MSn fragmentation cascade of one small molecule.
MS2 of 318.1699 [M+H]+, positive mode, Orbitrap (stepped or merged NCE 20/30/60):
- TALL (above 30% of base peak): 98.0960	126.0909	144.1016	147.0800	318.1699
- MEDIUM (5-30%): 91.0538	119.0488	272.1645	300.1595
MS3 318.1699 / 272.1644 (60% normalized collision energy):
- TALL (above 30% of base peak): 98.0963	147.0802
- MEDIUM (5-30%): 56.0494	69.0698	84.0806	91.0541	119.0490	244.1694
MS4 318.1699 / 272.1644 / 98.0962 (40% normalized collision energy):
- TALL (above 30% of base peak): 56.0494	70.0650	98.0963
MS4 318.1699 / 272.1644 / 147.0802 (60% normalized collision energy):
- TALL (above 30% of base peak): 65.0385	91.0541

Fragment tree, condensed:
C18H24NO4+, minus CH2O2 gives C17H22NO2+, minus C11H10O2 gives C6H12N+
C18H24NO4+, minus CH2O2 gives C17H22NO2+, minus C7H11NO gives C10H11O+
{"formula": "C18H23NO4", "smiles": "CC1CC(C(=O)O)CN(C(=O)Cc2ccc3c(c2)CCCO3)C1"}
